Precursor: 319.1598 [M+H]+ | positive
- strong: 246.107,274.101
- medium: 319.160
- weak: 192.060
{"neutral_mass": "318.1514", "formula": "C16H22N4OS", "rdbe": "8", "smiles": "Cc1ccc(-c2nnc(SC(C(=O)N(C)C)C(C)C)[nH]2)cc1", "instrument": "Bruker timsTOF Pro 2", "collision_energy": "20 eV", "ccs": "175.6"}
